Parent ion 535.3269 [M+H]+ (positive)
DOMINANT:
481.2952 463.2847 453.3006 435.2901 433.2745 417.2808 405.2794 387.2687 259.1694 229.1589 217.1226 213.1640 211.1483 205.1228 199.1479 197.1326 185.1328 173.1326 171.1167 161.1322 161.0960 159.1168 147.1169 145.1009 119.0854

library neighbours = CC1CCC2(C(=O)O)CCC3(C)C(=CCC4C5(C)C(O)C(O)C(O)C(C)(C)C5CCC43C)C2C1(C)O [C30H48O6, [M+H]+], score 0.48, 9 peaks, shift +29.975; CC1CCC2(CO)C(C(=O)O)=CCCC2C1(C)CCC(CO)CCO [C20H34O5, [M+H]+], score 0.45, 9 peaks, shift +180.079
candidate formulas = C30H46O8 (+0.7 ppm), C20H43F4N8O2P (+2.5 ppm), C19H48ClFN10S2 (+3.5 ppm), C24H39F5N8 (-4.0 ppm), C24H42ClF3N8 (+4.3 ppm); 87 CHNOPSFCl formulas within 5 ppm
formula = C30H46O8
fragments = 173.1326 C13H17+; 159.1168 C12H15+; 119.0854 C9H11+
groups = carboxylic acid; alcohol
smiles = CC1(CO)CC(O)C2(C(=O)O)CCC34CC3(C=CC3C5(C)C(O)C(O)C(O)C(C)(CO)C5CCC34C)C2C1
instrument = Orbitrap ID-X
collision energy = NCE 30
